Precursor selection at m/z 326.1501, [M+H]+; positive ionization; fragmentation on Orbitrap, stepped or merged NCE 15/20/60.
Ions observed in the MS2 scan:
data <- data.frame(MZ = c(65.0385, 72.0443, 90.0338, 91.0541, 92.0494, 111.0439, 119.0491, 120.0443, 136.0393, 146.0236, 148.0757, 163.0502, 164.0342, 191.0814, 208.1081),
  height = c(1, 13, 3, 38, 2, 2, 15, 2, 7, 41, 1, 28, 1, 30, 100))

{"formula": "C18H19N3O3", "fragments": "208.1081 C10H14N3O2+, 191.0814 C10H11N2O2+, 163.0502 C8H7N2O2+, 146.0236 C8H4NO2+, 91.0541 C7H7+", "diagnostic_ions": "91.0541 = benzyl/tropylium", "smiles": "CN(C)C(=O)c1cccc(NC(=O)NC2COc3ccccc32)c1"}
